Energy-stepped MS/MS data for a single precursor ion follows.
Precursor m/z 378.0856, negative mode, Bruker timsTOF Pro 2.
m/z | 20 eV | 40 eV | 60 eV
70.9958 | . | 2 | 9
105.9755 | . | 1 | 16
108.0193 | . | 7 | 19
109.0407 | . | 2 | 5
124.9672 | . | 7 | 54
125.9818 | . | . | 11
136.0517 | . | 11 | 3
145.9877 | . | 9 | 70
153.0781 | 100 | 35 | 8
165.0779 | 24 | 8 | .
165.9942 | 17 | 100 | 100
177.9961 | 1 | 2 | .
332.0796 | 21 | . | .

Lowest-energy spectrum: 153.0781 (C6H9N4O-) on top. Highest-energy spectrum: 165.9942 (C5H3F3NS-) on top.
1. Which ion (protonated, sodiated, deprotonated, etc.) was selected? [M+HCOO]-
2. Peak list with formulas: 332.0796 C12H13F3N5OS-; 165.9942 C5H3F3NS-; 165.0779 C7H9N4O-; 153.0781 C6H9N4O-; 145.9877 C5H2F2NS-; 136.0517 C6H6N3O-; 125.9818 C5HFNS-; 108.0193 C4H2N3O-
3. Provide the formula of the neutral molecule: C12H14F3N5OS
4. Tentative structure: CCn1cc(NC(=O)NCCc2nc(C(F)(F)F)cs2)cn1
